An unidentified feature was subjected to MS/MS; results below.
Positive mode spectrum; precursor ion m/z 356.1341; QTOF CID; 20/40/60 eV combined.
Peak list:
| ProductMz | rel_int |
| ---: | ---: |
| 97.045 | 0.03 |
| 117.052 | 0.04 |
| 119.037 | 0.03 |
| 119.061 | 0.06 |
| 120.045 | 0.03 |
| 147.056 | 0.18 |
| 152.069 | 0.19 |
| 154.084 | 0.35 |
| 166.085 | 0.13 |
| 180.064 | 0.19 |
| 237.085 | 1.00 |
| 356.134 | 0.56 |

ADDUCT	[M+H]+
FORMULA	C15H16F3N5O2
NAME	1-{2-oxo-2-[3-(trifluoromethyl)piperidin-1-yl]ethyl}-4-phenyl-4,5-dihydro-1H-1,2,3,4-tetrazol-5-one
SMILES	O=C(Cn1nnn(-c2ccccc2)c1=O)N1CCCC(C(F)(F)F)C1
